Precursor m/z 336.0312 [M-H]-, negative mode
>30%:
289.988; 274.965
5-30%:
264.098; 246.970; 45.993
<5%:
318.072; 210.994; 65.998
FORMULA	C15H13Cl2N3O2
RDBE	10
CLASS	Organoheterocyclic compounds > Indoles and derivatives > Indolecarboxylic acids and derivatives
SMILES	CCOC(=O)c1c(C(C#N)=CN)c2ccc(Cl)c(Cl)c2n1C
NAME	KH-CB19
INSTRUMENT	Orbitrap ID-X, MSn scans merged into one pseudo-MS2
COLLISION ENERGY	merged NCE 15/20/40/60
